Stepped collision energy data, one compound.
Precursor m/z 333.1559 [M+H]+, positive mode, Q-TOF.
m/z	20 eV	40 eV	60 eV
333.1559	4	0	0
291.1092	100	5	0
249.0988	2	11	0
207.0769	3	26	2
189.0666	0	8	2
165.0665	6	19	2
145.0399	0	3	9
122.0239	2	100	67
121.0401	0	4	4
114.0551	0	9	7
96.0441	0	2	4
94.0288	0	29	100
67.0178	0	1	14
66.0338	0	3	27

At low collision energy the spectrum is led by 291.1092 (C13H15N4O4+); at high energy, 94.0288 (C5H4NO+) takes over.
Question: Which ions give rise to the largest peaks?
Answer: 291.1092 C13H15N4O4+, 249.0988 C11H13N4O3+, 207.0769 C10H11N2O3+, 165.0665 C8H9N2O2+, 122.0239 C6H4NO2+, 94.0288 C5H4NO+, 67.0178 C4H3O+, 66.0338 C4H4N+
Question: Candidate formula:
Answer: C16H20N4O4
Question: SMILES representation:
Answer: Cc1nnc(C2CN(C(=O)c3ccnc(OC(C)C)c3)CCO2)o1
